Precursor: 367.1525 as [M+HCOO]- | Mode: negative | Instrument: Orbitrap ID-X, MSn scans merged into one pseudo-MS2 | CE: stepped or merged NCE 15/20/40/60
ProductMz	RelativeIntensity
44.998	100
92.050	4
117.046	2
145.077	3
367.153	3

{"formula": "C17H18N6O", "fragments": "92.050 C6H6N-", "smiles": "O=C(NCCc1ccncc1)NCc1cn(-c2ccccc2)nn1"}
